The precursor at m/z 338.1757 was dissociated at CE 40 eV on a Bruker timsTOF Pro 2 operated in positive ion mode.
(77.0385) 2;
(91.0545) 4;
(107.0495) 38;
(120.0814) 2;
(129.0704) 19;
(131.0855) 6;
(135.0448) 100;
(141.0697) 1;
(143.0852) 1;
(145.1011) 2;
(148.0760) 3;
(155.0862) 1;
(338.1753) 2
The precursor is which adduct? [M+H]+. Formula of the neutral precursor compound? C21H23NO3. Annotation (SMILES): CN(Cc1ccc(C(=O)O)cc1)C(=O)CC1CCc2ccccc2C1. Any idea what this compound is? 4-{[N-methyl-2-(1,2,3,4-tetrahydronaphthalen-2-yl)acetamido]methyl}benzoic acid.
